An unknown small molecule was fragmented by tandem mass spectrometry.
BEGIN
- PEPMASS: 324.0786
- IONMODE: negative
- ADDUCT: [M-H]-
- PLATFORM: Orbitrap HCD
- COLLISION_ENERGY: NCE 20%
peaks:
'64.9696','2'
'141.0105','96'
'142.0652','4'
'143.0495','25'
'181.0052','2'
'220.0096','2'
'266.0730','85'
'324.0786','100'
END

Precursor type [M-H]-; M(neutral) = 324.0786 + 1.0073 = 325.0859 Da.
How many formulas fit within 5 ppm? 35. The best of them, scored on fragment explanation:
C9H16FN5O5S +0.8 ppm, 99%
C8H14F2N7O3P -1.6 ppm, 99%
C9H14ClF2N7O2 -2.1 ppm, 99%
C18H16NO3P -2.8 ppm, 98%
C19H16ClNO2 -3.3 ppm, 98%
Both C19H16ClNO2 and C9H16FN5O5S annotate the same product ions, yet the formula is C19H16ClNO2 (-3.3 ppm, RDBE 12).
Main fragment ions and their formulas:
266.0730 C17H13ClN-, loss of C2H2O2
142.0652 C10H8N-, loss of C9H7ClO2
141.0105 C7H6ClO-, loss of C12H9NO
What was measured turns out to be O=C(COc1ccc(Cl)cc1C)Nc1ccc2ccccc2c1, i.e. C19H16ClNO2.
